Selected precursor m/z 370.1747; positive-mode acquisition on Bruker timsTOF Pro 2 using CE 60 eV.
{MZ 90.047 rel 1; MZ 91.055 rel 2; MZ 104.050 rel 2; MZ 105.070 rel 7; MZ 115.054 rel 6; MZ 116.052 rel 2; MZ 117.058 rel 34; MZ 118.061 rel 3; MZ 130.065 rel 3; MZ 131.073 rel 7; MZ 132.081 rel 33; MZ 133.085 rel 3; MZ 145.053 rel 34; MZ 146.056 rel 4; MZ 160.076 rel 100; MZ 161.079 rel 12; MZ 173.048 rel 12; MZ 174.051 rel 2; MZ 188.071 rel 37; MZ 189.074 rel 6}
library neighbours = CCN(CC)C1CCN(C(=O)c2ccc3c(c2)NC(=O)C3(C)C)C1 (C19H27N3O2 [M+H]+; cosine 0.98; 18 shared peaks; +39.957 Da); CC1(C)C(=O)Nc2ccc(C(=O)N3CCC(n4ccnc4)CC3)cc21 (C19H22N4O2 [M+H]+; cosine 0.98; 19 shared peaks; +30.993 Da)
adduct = [M+H]+
formula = C18H22F3N3O2
fragments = 188.071 C11H10NO2+, 145.053 C9H7NO+, 117.058 C8H7N+
smiles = CC1(C)C(=O)Nc2cc(C(=O)NCC3CCN(CC(F)(F)F)C3)ccc21
name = 3,3-dimethyl-2-oxo-N-{[1-(2,2,2-trifluoroethyl)pyrrolidin-3-yl]methyl}-2,3-dihydro-1H-indole-6-carboxamide
